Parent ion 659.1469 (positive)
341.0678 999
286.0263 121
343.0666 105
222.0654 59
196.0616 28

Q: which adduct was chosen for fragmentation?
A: [2M+Na]+
Q: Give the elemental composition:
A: C14H14N4O3S
Q: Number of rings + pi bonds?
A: 10
Q: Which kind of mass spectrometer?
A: Bruker timsTOF Pro 2
Q: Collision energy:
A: 20/40/60 eV combined
Q: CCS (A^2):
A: 240.1
